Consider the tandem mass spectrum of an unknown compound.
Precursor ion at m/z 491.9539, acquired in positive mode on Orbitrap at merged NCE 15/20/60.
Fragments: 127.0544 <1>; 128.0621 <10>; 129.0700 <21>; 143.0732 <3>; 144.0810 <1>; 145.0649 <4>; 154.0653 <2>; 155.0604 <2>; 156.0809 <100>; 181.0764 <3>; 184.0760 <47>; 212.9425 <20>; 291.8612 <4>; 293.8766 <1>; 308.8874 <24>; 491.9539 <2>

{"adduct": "[M+H]+", "fragments": "308.8874 C7H7Br2N2O2+, 291.8612 C7H4Br2NO2+, 212.9425 C7H4BrNO2+, 184.0760 C12H10NO+, 156.0809 C11H10N+, 143.0732 C10H9N+, 129.0700 C10H9+, 128.0621 C10H8+", "formula": "C19H15Br2N3O3", "class": "Benzenoids > Naphthalenes", "groups": "amide; phenol; aniline nitrogen; benzene ring; aryl bromide", "smiles": "O=C(CNc1ccc2ccccc2c1)NN=Cc1cc(Br)c(O)c(Br)c1O"}
